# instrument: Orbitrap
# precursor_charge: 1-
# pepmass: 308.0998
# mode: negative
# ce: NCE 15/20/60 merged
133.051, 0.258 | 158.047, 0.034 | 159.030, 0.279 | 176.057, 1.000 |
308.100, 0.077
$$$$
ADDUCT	[M-H]-
FRAGMENTS	176.057 C7H6N5O-, 133.051 C5H9O4-
FORMULA	C12H15N5O5
RDBE	8
CLASS	Nucleosides, nucleotides, and analogues > Pyrrolopyrimidine nucleosides and nucleotides
NP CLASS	Carbohydrates; Nucleosides; Purine nucleos(t)ides
SMILES	NC(=O)c1cn(C2OC(CO)C(O)C2O)c2ncnc(N)c12
NAME	sangivamycin
